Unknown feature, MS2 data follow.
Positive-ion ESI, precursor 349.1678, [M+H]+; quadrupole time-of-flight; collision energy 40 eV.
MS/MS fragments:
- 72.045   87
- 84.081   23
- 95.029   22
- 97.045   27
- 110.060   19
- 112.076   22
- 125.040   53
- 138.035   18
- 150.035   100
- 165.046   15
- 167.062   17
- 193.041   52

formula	C17H21FN4O3
smiles	CN(C)C(=O)N1CCC(c2nc(COc3cccc(F)c3)no2)CC1
